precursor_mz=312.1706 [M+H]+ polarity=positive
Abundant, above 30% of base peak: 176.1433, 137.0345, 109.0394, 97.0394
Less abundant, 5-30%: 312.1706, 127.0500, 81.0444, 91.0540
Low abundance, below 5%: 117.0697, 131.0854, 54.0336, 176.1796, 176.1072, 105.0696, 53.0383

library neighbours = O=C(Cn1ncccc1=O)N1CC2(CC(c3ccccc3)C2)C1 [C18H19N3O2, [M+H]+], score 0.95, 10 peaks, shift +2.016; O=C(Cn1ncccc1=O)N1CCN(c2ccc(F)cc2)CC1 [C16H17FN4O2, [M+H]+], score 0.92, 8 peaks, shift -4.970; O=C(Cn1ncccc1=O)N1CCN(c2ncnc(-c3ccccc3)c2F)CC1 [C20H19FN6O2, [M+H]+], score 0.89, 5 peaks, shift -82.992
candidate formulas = C18H21N3O2 (-0.2 ppm), C9H23FN7O2P (-0.5 ppm), C13H24F3N3S (-3.1 ppm); 13 CHNOPSFCl formulas within 5 ppm
formula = C18H21N3O2
precursor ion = C18H22N3O2+
diagnostic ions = 91.0540 = benzyl/tropylium
smiles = O=C(Cn1ncccc1=O)N1CCC(Cc2ccccc2)CC1
instrument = Orbitrap ID-X
collision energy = merged NCE 15/20/60
